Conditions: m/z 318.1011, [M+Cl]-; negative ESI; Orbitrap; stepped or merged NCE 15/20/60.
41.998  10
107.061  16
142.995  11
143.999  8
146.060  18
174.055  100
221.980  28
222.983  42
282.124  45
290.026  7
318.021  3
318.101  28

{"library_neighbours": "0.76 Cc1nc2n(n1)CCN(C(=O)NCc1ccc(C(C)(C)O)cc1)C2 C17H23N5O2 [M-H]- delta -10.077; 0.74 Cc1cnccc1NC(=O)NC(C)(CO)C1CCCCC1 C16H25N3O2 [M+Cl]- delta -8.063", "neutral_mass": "283.1321", "formula": "C16H17N3O2", "fragments": "282.124 C16H16N3O2-, 174.055 C10H8NO2-, 146.060 C9H8NO-", "neutral_losses": "ClH (hydrogen chloride) to 282.124", "diagnostic_ions": "41.998 = cyanate", "rdbe": "10", "groups": "alcohol, urea, benzene ring, pyridine", "smiles": "Cc1cnccc1NC(=O)NC1c2ccccc2CC1O"}
